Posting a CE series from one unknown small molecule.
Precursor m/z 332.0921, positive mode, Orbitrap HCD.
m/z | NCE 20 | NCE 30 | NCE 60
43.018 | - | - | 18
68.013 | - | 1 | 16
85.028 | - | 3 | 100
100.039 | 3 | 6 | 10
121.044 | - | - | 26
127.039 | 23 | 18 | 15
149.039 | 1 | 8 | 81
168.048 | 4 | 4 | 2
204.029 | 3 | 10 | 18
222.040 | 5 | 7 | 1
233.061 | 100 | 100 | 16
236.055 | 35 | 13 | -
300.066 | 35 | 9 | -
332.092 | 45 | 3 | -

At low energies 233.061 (C13H10FO3+) dominates the spectrum; 85.028 (C4H5O2+) does so at high energies.
adduct: [M+H]+
fragments: 300.066 C16H11FNO4+, 236.055 C11H10NO5+, 233.061 C13H10FO3+, 204.029 C10H6NO4+, 149.039 C9H6FO+, 127.039 C6H7O3+, 85.028 C4H5O2+, 68.013 C3H2NO+
formula: C17H14FNO5
smiles: COC(=O)C1=C(N)Oc2cc(C)oc(=O)c2C1c1ccccc1F
